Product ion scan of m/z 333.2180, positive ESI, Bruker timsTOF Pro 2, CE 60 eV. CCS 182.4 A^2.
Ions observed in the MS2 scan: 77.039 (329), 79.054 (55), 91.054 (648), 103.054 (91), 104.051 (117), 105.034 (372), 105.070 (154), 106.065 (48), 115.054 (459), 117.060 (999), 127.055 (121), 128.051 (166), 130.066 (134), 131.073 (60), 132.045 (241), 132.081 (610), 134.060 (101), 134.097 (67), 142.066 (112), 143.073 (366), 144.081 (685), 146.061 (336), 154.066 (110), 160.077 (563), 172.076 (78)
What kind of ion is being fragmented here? [M+H]+
Exact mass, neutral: 332.2100
Annotated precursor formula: C19H29N2O3+
Label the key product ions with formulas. 160.077 C10H10NO+, 146.061 C9H8NO+, 144.081 C10H10N+, 143.073 C10H9N+, 132.081 C9H10N+, 115.054 C9H7+, 105.034 C7H5O+, 91.054 C7H7+
Give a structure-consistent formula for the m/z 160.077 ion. C10H10NO+
Precursor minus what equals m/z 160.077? C9H19NO2
Any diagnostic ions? 105.034 = benzoyl; 77.039 = phenyl
Suggest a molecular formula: C19H28N2O3
Determine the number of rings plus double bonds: 7
What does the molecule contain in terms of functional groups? amide, alcohol, aniline nitrogen, benzene ring, morpholine
Structure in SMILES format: O=C(NC(CCO)C1CCCC1)c1ccccc1N1CCOCC1
Name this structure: N-(1-cyclopentyl-3-hydroxypropyl)-2-(morpholin-4-yl)benzamide
